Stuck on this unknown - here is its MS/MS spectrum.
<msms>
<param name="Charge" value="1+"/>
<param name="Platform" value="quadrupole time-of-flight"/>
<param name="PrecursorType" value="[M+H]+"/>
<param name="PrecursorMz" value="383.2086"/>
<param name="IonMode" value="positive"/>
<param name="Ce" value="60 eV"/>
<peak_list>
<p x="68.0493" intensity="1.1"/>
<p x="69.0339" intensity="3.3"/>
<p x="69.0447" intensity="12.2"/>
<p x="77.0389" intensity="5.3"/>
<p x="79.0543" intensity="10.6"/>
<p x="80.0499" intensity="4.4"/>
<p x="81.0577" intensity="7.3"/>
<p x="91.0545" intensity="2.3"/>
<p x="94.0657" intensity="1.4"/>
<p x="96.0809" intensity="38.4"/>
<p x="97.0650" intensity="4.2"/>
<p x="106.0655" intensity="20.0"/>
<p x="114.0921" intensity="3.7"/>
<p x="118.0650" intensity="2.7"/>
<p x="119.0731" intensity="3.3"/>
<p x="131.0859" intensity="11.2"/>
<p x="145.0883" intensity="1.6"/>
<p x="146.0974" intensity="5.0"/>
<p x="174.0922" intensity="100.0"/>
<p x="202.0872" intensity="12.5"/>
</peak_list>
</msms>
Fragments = 202.0872 C12H12NO2+; 174.0922 C11H12NO+; 106.0655 C7H8N+; 96.0809 C6H10N+; 69.0447 C3H5N2+
Formula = C21H26N4O3
Smiles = O=C(Cc1ccc(N2CCCC2=O)cc1)NC1CC(Cn2ccnc2)CC1O
